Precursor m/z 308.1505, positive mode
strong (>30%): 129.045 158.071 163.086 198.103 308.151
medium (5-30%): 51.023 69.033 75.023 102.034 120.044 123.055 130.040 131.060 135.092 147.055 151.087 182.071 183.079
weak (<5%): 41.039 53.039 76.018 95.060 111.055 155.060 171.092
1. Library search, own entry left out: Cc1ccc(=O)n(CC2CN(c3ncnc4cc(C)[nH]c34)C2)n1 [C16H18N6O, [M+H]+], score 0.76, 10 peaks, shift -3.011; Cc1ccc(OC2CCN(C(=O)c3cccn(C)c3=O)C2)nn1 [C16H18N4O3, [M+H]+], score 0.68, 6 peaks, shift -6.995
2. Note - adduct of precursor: [M+H]+
3. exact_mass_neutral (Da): 307.1433
4. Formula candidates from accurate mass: C9H18F5N5O (+0.2 ppm), C17H17N5O (-0.3 ppm), C13H22FNO6 (+0.4 ppm), C14H26FNOS2 (-2.5 ppm), C14H23F2NO2S (+4.8 ppm); 12 CHNOPSFCl formulas within 5 ppm
5. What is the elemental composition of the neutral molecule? C17H17N5O
6. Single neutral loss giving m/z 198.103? C5H6N2O
7. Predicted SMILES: c1cc(C)nn(CC2CN(c3cnc4ccccc4n3)C2)c1=O
8. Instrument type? Orbitrap ID-X, MSn scans merged into one pseudo-MS2
9. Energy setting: NCE 20/40/45/60 merged
